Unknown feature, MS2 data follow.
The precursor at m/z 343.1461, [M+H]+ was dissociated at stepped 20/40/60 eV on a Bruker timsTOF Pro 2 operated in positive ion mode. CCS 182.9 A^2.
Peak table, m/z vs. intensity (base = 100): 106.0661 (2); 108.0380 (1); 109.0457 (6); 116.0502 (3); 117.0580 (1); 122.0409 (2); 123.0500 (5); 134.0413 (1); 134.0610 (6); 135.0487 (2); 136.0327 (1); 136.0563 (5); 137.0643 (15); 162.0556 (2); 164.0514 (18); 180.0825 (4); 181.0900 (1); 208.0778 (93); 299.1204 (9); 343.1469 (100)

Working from [M+H]+: M = 343.1461 - 1.0073 = 342.1388 Da.
Of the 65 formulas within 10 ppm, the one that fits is C19H19FN2O3 (+2.5 ppm, RDBE 11).
Product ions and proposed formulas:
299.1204 C17H16FN2O2+, loss of C2H4O
208.0778 C11H11FNO2+, loss of C8H9NO
164.0514 C9H7FNO+, loss of C10H13NO2
137.0643 C8H8FN+, loss of C11H12NO3
136.0563 C8H7FN+, loss of C11H13NO3
123.0500 C7H6FN+, loss of C12H14NO3
109.0457 C7H6F+, loss of C12H14N2O3; fluorobenzyl
Which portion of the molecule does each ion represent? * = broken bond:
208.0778 *C(=O)c1ccc(N2CCOCC2)c(F)c1
Correct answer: O=C(c1ccc(N2CCOCC2)c(F)c1)N1CCOc2ccccc21 with formula C19H19FN2O3
